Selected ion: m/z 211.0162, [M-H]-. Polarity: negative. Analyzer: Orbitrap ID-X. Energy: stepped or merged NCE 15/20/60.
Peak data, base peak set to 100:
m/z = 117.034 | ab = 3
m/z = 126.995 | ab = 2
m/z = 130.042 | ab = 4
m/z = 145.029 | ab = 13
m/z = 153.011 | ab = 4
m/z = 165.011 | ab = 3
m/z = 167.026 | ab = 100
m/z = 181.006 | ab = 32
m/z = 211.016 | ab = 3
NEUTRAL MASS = 212.0240
PRECURSOR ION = C10H8ClO3-
FRAGMENTS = 181.006 C9H6ClO2-, 167.026 C9H8ClO-, 153.011 C8H6ClO-, 145.029 C9H5O2-, 130.042 C9H6O-
NEUTRAL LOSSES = CH2O (formaldehyde) to 181.006, CO2 (carbon dioxide) to 167.026
FORMULA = C10H9ClO3
SMILES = O=C(O)C1CCOc2c(Cl)cccc21
NAME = 8-Chlorochroman-4-carboxylic acid
